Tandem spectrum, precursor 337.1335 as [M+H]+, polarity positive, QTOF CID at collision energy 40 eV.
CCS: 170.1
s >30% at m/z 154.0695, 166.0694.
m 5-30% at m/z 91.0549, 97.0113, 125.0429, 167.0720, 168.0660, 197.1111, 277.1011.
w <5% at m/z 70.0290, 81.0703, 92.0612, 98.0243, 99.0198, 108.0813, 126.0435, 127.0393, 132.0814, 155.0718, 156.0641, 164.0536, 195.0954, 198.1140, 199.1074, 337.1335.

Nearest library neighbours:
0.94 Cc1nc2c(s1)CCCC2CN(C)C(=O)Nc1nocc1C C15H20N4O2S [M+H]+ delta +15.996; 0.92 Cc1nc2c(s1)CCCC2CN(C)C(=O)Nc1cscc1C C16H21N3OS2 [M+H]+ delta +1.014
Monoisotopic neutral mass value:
336.1256
Formula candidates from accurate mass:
C12H21FN4O4S (-1.6 ppm), C15H20N4O3S (+1.8 ppm), C10H21ClN8OS (+4.4 ppm); 66 CHNOPSFCl formulas within 10 ppm
Provide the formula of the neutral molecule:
C15H20N4O3S
Major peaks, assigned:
277.1011 C14H17N2O2S+, 197.1111 C10H17N2S+, 168.0660 C8H10NO3+, 166.0694 C9H12NS+, 154.0695 C8H12NS+, 125.0429 C7H9S+, 98.0243 C4H4NO2+, 97.0113 C5H5S+
What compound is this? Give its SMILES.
Cc1nc2c(s1)CCCC2CN(C)C(=O)CC1NC(=O)NC1=O
